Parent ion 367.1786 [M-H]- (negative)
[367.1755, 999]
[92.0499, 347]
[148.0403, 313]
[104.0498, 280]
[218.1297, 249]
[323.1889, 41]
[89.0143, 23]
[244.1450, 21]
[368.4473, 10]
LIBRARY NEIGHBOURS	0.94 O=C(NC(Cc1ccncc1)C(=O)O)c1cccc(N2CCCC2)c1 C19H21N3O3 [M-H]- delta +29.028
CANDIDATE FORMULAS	C20H24N4O3 (+2.8 ppm), C10H22F6N8 (-3.5 ppm), C14H25N8O2P (+5.6 ppm); 56 CHNOPSFCl formulas within 10 ppm
FORMULA	C20H24N4O3
SMILES	O=C(NC(Cc1ccncc1)C(=O)O)c1ccc(N2CCCCCC2)nc1
INSTRUMENT	Bruker timsTOF Pro 2
COLLISION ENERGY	20/40/60 eV combined
CCS	216.1
